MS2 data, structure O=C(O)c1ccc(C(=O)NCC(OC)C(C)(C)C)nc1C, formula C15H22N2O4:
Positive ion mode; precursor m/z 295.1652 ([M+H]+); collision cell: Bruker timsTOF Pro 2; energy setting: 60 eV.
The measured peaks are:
{"peaks": [[80.050, 27], [81.035, 3], [90.034, 61], [92.050, 5], [93.034, 35], [94.029, 26], [108.045, 40], [109.029, 2], [118.029, 100], [136.040, 81], [154.051, 5]]}
